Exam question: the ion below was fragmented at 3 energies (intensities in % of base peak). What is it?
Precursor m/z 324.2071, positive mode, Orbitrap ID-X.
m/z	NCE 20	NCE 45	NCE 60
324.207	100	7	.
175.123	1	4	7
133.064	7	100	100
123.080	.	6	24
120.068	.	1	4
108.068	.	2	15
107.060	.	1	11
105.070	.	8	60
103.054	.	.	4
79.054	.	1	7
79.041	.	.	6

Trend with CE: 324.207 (C20H26N3O+) dominant early, 133.064 (C9H9O+) dominant late.
{"adduct": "[M+H]+", "fragments": "133.064 C9H9O+, 108.068 C6H8N2+, 107.060 C6H7N2+, 105.070 C8H9+", "formula": "C20H25N3O", "smiles": "Cc1ccc(C)c(C(=O)NCC2CCN(c3ccncc3)CC2)c1", "name": "2,5-dimethyl-N-{[1-(pyridin-4-yl)piperidin-4-yl]methyl}benzamide"}
